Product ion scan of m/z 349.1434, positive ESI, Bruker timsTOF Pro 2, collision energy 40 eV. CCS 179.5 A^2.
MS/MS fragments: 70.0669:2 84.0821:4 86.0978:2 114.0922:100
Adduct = [M+H]+
Formula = C17H21ClN4O2
Smiles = O=C(Cc1ccccc1Cl)Nc1ccn(CCN2CCOCC2)n1
